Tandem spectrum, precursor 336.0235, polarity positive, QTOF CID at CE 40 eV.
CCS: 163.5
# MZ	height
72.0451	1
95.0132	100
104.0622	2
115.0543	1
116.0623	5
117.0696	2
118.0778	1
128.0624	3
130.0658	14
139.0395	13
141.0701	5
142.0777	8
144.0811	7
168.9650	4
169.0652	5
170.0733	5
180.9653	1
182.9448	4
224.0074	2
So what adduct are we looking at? [M+H]+
What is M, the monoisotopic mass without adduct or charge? 335.0157
Write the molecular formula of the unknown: C15H14BrNO3
2D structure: O=C(c1ccco1)N1CCOC(c2ccccc2Br)C1
